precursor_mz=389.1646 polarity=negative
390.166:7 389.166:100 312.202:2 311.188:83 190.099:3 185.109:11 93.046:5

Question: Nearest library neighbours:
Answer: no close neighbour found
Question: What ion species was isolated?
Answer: [M-H]-
Question: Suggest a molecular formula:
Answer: C19H26N4O3S
Question: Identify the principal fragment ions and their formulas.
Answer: 311.188 C18H23N4O-, 190.099 C10H12N3O-, 185.109 C12H13N2-, 93.046 C5H5N2-
Question: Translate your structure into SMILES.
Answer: CCc1c(C(=O)NCC2CCCN2S(C)(=O)=O)cnn1Cc1ccccc1
Question: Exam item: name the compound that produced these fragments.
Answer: 1-benzyl-5-ethyl-N-{[(2R)-1-methanesulfonylpyrrolidin-2-yl]methyl}-1H-pyrazole-4-carboxamide
Question: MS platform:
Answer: Bruker timsTOF Pro 2
Question: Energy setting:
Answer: 20/40/60 eV combined
Question: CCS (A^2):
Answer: 197.4
